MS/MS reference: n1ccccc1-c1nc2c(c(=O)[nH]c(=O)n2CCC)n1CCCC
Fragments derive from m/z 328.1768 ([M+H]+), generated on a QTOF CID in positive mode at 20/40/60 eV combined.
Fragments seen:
78.0336 63 C5H4N+
105.0448 368
130.0401 55
133.0399 71
144.0560 64
157.0513 61 C8H5N4+
159.0672 71 C8H7N4+
187.0621 584 C9H7N4O+
213.0413 732 C10H5N4O2+
230.0677 598 C10H8N5O2+
272.1146 810 C13H14N5O2+
328.1769 999 C17H22N5O2+
